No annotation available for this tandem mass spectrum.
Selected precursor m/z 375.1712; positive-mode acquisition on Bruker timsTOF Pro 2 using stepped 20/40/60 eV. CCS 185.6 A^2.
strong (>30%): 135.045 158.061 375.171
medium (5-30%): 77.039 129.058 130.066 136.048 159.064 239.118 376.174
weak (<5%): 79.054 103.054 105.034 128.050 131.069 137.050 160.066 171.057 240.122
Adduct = [M+H]+
Formula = C23H22N2O3
Smiles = c1ccc2ncccc2c1C(=O)N(Cc1ccc2c(c1)OCO2)C1CCCC1
